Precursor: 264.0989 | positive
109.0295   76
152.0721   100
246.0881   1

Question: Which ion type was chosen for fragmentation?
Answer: [M+H]+
Question: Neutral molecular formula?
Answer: C12H13N3O4
Question: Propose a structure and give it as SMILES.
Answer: Cc1ccc(C(=O)NCCn2cnc(C(=O)O)c2)o1
Question: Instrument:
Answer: Bruker timsTOF Pro 2
Question: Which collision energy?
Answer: stepped 20/40/60 eV
Question: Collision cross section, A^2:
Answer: 161.2
